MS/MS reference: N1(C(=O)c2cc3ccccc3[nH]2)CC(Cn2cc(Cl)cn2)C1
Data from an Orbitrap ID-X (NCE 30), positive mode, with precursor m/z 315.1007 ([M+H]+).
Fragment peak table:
123.0237 (9) | 144.0439 (100) <C9H6NO+> | 155.0363 (10) | 170.0961 (8) | 172.0632 (24) <C7H11ClN3+> | 173.0474 (55) | 198.0424 (19) <C8H9ClN3O+> | 213.1019 (23) <C13H13N2O+> | 231.0561 (26) | 315.1009 (55) <C16H16ClN4O+>
